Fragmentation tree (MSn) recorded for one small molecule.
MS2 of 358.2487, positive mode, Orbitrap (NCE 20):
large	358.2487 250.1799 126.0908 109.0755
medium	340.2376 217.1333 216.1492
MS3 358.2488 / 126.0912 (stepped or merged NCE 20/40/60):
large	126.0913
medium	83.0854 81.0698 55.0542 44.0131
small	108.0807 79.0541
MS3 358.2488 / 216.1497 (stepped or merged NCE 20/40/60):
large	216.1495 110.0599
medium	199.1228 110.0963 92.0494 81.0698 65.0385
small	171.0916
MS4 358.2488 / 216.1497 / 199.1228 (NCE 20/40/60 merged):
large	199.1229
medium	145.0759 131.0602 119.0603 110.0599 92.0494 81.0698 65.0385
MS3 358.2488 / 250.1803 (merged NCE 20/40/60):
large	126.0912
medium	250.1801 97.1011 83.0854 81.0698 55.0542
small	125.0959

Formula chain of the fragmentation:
C21H32N3O2+, minus C14H20N2O gives C7H12NO+
C21H32N3O2+, minus C8H14O2 gives C13H18N3+, minus H3N gives C13H15N2+
C21H32N3O2+, minus C6H8N2 gives C15H24NO2+
1. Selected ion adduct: [M+H]+
2. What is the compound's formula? C21H31N3O2
3. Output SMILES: N(Cc1ccccn1)C(=O)C1CCC(NC(=O)CC2CCCCC2)CC1
